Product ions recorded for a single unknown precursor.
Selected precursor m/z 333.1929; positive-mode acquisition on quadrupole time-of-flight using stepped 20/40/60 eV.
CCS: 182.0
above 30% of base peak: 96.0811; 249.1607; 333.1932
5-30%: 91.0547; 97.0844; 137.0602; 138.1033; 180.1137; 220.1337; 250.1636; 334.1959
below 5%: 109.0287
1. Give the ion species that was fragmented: [M+H]+
2. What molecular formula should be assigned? C17H24N4O3
3. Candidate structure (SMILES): Cc1nc(CN2CCCC(NC(=O)c3occc3C(C)C)C2)no1
